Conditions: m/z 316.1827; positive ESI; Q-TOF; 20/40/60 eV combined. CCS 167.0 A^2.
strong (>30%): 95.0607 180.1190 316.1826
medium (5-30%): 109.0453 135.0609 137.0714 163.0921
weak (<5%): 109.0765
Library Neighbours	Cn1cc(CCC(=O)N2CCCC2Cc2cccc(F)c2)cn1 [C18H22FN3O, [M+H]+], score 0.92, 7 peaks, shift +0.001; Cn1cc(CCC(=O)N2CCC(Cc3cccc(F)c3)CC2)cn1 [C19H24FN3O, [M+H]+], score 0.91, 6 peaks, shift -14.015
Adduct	[M+H]+
Candidate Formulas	C18H22FN3O (+2.3 ppm), C8H20F3N9O (+3.6 ppm), C10H21N9O3 (-4.2 ppm); 23 CHNOPSFCl formulas within 10 ppm
Formula	C18H22FN3O
Precursor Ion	C18H23FN3O+
Diagnostic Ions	109.0453 = fluorobenzyl
Groups	amide; benzene ring; pyrrolidine; pyrazole; aryl fluoride
Smiles	Cn1cc(CCC(=O)N2CCCC2Cc2ccc(F)cc2)cn1
